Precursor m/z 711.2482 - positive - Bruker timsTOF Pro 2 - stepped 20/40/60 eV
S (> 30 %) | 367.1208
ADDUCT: [2M+Na]+
FORMULA: C17H20N4O2S
